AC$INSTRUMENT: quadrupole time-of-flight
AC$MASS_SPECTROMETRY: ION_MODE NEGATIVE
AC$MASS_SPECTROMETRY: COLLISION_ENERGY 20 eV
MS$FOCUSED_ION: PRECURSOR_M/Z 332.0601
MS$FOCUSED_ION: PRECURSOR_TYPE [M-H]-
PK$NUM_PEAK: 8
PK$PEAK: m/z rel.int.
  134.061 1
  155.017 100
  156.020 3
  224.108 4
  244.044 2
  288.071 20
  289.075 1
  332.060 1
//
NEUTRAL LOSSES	CO2 (carbon dioxide) to 288.071
FORMULA	C16H15NO5S
NAME	2-(3,4-dihydro-2H-1,4-benzoxazine-4-sulfonyl)-5-methylbenzoic acid
SMILES	Cc1ccc(S(=O)(=O)N2CCOc3ccccc32)c(C(=O)O)c1
